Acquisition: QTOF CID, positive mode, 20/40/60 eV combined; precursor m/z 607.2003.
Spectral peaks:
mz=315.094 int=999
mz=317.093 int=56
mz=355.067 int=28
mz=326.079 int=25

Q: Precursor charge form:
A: [2M+Na]+
Q: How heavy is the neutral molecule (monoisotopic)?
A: 292.1046
Q: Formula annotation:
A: C15H17FN2OS
Q: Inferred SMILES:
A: CC(NC(=O)NCc1cc2cc(F)ccc2s1)C1CC1
